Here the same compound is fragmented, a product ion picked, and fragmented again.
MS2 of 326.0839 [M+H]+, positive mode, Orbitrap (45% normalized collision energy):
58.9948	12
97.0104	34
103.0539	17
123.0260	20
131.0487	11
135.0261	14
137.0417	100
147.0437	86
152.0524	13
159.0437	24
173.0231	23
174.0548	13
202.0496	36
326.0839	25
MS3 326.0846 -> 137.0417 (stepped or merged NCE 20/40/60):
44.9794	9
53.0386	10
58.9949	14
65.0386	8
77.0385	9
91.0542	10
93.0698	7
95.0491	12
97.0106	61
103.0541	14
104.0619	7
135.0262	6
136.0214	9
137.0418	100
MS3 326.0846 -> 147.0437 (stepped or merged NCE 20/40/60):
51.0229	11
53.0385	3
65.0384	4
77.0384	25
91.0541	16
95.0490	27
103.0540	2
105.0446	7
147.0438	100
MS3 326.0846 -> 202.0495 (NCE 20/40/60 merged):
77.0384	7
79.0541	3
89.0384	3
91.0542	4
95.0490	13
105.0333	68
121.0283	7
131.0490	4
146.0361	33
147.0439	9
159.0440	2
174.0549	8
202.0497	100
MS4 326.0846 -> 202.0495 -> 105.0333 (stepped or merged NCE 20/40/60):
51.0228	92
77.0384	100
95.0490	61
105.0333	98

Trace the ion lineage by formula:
C18H16NO3S+ -(C10H7NO3)-> C8H9S+
C18H16NO3S+ -(C9H9NOS)-> C9H7O2+
C18H16NO3S+ -(C7H8S)-> C11H8NO3+
From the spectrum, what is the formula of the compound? C18H15NO3S. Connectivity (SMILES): O=c1cc(C(=O)N2CCC(c3cccs3)C2)oc2ccccc12.
